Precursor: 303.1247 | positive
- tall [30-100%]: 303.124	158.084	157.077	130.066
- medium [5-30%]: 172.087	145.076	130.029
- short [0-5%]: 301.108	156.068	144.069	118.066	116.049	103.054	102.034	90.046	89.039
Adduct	[M+H]+
Formula	C18H14N4O
Fragments	172.087 C10H10N3+; 158.084 C10H10N2+; 157.077 C10H9N2+; 145.076 C9H9N2+; 130.029 C8H4NO+
Smiles	c1cc(C#N)ccc1C(=O)NCc1ccc(-n2ccnc2)cc1
Instrument	Bruker timsTOF Pro 2
Collision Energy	40 eV
Ccs	187.5
